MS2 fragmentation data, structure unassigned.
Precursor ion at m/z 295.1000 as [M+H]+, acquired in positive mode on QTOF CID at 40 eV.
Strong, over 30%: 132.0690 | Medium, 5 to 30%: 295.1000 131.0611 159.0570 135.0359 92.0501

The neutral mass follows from [M+H]+ as 295.1000 - 1.0073 = 294.0927 Da.
Taking C16H11FN4O from the 41 candidates at 10 ppm (+3.5 ppm error, RDBE 13).
Fragments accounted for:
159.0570 C9H7N2O+, loss of C7H5FN2
135.0359 C7H4FN2+, loss of C9H8N2O
Which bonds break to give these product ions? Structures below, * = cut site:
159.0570 *C(=O)c1ccc2c(c1)ncn2C
135.0359 *Nc1ccc(F)c(C#N)c1
The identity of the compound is Cn1cnc2cc(C(=O)Nc3ccc(F)c(C#N)c3)ccc21, formula C16H11FN4O.
